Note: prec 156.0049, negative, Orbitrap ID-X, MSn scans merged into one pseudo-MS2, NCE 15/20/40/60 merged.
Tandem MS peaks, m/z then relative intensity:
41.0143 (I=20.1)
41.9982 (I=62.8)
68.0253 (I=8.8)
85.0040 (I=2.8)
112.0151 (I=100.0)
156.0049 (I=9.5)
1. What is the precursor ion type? [M-H]-
2. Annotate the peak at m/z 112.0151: C3H2N3O2-
3. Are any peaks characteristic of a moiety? 41.9982 = cyanate
4. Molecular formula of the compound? C4H3N3O4
5. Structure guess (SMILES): c1(C(=O)O)nc(=O)[nH]c(=O)[nH]1
6. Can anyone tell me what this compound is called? Oxonic Acid
